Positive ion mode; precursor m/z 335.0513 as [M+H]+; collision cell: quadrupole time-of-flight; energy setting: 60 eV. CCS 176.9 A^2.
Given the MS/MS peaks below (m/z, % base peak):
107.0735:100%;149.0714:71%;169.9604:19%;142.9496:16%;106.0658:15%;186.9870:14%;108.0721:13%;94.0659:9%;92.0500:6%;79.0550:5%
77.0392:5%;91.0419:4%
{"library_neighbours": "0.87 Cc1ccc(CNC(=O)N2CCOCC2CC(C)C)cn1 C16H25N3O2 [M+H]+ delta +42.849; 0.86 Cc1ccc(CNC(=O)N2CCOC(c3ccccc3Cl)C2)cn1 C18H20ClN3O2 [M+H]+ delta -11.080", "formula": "C14H15BrN4O", "smiles": "C(NC(=O)Nc1ccc(Br)c(C)n1)c1cncc(C)c1"}
